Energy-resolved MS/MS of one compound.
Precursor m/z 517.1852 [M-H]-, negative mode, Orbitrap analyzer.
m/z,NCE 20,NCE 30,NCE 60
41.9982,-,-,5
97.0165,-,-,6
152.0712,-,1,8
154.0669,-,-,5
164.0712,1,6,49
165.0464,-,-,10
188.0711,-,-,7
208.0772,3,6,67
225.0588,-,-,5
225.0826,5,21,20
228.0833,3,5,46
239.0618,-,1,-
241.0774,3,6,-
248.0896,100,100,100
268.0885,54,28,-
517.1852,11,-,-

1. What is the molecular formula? C26H26F4N4O3
2. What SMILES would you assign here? NC(=O)C(CC1CC1)C(CCC(F)(F)F)C(=O)NC1N=C(c2ccccc2)c2cccc(F)c2NC1=O
